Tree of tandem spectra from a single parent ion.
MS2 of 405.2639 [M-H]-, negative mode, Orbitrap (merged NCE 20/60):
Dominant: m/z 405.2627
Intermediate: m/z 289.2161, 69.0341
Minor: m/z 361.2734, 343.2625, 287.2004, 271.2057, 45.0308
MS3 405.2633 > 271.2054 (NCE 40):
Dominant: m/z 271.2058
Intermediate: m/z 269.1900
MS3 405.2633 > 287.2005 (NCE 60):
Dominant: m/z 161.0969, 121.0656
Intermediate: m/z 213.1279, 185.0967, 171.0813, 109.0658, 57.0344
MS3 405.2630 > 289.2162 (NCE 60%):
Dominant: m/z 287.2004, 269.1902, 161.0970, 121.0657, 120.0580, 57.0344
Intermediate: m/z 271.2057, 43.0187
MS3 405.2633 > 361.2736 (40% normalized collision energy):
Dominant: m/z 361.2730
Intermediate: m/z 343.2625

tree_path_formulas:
C24H37O5- -(C5H10O4)-> C19H27O-
C24H37O5- -(C5H10O3)-> C19H27O2-
C24H37O5- -(C5H8O3)-> C19H29O2-
C24H37O5- -(CO2)-> C23H37O3-
{"formula": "C24H38O5", "class": "Steroids and steroid derivatives / Bile acids, alcohols and derivatives", "smiles": "CC(CCC(=O)O)C1CCC2C3C(O)CC4CC(=O)CCC4(C)C3CC(O)C12C", "name": "7 alpha,12alpha-Dihydroxy-3-ketocholanic acid", "reported_from": "Pimelobacter simplex"}
